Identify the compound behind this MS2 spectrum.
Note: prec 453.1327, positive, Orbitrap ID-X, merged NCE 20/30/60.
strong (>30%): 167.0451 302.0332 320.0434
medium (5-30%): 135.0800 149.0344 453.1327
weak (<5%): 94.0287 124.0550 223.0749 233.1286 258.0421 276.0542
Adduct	[M+H]+
Formula	C23H21ClN4O4
Smiles	COc1ccccc1CCNC(=O)c1cn(C)c2c(=O)n(-c3ccc(Cl)cc3)c(=O)[nH]c12
